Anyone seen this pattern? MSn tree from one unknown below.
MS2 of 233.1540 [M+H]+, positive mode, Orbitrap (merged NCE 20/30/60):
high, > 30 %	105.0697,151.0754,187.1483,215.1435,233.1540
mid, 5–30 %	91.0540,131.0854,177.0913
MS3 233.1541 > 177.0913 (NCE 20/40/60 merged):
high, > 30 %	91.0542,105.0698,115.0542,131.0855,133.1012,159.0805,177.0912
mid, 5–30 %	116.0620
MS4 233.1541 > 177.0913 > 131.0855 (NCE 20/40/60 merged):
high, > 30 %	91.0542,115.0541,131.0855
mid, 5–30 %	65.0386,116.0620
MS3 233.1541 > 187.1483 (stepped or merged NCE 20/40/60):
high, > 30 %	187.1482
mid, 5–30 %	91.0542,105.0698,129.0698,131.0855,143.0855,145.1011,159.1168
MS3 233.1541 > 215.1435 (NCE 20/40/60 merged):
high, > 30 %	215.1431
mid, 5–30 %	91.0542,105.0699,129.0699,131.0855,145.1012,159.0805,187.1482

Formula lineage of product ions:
C15H21O2+ -(C4H8)-> C11H13O2+ -(CH2O2)-> C10H11+
C15H21O2+ -(CH2O2)-> C14H19+
C15H21O2+ -(H2O)-> C15H19O+
Question: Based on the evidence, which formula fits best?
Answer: C15H20O2
Question: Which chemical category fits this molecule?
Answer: Lipids and lipid-like molecules > Prenol lipids > Terpene lactones
Question: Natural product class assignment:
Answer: Terpenoids / Sesquiterpenoids / Eudesmane sesquiterpenoids
Question: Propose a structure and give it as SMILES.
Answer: C=C1CCCC2(C)CC3OC(=O)C(C)=C3CC12
Question: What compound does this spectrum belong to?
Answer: Atractylenolide II
Question: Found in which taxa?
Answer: Atractylodes macrocephala, Atractylodes lancea, Chloranthus spicatus, Chloranthus henryi and others
